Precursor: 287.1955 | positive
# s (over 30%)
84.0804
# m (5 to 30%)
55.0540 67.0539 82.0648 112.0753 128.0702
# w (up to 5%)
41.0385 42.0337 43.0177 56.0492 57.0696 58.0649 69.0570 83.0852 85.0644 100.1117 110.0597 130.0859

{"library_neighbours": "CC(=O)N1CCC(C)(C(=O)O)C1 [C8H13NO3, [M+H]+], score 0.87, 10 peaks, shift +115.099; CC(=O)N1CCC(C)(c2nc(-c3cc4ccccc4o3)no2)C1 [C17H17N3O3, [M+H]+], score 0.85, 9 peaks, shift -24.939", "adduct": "[M+H]+", "neutral_mass": "286.1893", "candidate_formulas": "C15H27FN2S (+1.1 ppm), C14H26N2O4 (-3.6 ppm), C12H25F3N2O2 (+4.9 ppm)", "formula": "C14H26N2O4", "fragments": "128.0702 C6H10NO2+; 112.0753 C6H10NO+; 85.0644 C5H9O+; 84.0804 C5H10N+; 82.0648 C5H8N+; 67.0539 C5H7+; 57.0696 C4H9+; 55.0540 C4H7+", "diagnostic_ions": "57.0696 = butyl cation", "smiles": "CCC(CC)(CNC(=O)N1CCC(C)(C(=O)O)C1)OC", "instrument": "Orbitrap ID-X", "collision_energy": "60% (normalized)"}
